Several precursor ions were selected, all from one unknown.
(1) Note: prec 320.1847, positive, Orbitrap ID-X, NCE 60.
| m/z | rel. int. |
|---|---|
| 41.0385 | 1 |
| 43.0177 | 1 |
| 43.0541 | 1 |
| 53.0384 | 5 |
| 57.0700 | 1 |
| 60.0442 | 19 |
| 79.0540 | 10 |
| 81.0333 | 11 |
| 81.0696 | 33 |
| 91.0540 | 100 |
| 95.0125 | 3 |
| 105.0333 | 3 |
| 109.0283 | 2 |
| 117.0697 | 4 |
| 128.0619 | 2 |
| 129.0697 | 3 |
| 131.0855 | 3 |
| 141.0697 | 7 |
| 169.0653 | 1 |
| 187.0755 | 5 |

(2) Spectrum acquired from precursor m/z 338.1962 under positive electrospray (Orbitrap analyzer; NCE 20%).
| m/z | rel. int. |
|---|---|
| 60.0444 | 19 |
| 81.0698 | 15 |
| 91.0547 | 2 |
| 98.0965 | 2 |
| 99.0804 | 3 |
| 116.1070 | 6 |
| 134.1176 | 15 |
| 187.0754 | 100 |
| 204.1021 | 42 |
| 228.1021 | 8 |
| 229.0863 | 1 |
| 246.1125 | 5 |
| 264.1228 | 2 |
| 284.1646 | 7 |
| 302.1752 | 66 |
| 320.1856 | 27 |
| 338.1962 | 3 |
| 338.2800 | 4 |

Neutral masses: 337.1880 from 320.1847 as [M+H-H2O]+, 337.1889 from 338.1962 as [M+H]+.
Formula: C18H27NO5
Fragments: from the [M+H]+ precursor, 320.1856 C18H26NO4+, 302.1752 C18H24NO3+, 204.1021 C12H14NO2+, 187.0754 C12H11O2+, 60.0444 C2H6NO+
Smiles: CC(C)(O)CC(CO)NC(=O)CC(O)CC(=O)Cc1ccccc1
